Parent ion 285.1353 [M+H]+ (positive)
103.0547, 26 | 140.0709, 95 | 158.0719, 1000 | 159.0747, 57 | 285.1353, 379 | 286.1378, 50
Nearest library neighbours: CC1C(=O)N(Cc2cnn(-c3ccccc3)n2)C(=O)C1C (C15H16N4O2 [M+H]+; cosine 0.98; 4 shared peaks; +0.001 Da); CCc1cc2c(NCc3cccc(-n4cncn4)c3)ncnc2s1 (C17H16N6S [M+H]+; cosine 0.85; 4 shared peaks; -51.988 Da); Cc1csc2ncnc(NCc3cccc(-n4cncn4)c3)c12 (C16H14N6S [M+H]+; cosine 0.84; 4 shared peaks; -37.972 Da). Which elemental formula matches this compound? C15H16N4O2. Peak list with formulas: 158.0719 C9H8N3+, 140.0709 C7H10NO2+. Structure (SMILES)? CC1(C)CC(=O)N(Cc2cnn(-c3ccccc3)n2)C1=O. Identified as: 3,3-dimethyl-1-[(2-phenyl-2H-1,2,3-triazol-4-yl)methyl]pyrrolidine-2,5-dione. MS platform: Bruker timsTOF Pro 2. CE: 20 eV. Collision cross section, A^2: 165.8.
